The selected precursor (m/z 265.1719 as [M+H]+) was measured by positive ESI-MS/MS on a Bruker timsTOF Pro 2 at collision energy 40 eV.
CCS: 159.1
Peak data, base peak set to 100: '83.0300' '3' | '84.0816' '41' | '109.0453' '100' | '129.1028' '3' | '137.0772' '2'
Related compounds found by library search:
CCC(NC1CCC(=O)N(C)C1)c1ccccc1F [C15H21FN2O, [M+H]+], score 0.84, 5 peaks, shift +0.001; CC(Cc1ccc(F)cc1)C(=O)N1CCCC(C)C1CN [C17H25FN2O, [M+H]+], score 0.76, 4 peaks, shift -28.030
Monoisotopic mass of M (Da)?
264.1638
Formula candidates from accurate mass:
C12H22F2N2O2 (-1.2 ppm), C15H21FN2O (+3.1 ppm), C12H25FN2OS (-9.6 ppm); 10 CHNOPSFCl formulas within 10 ppm
Which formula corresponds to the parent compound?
C15H21FN2O
Deduce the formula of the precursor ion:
C15H22FN2O+
Precursor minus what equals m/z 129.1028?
C9H9F
Predicted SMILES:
CCC(NC1CCCCNC1=O)c1ccccc1F
Substance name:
3-{[1-(2-fluorophenyl)propyl]amino}azepan-2-one
